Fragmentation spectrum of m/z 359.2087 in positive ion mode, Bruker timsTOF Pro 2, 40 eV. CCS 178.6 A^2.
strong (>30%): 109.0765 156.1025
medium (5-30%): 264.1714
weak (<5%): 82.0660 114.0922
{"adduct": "[M+H]+", "formula": "C19H26N4O3", "smiles": "COC1CC(COc2cccnc2)N(C(=O)CCc2c(C)n[nH]c2C)C1"}
